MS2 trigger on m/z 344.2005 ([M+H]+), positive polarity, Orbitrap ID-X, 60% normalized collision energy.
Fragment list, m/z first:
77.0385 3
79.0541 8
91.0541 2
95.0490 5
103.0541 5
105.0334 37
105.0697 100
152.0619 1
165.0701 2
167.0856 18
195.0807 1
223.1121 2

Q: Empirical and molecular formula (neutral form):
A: C24H25NO
Q: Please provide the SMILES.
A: CC(c1ccccc1)N1CCC1C(O)(c1ccccc1)c1ccccc1
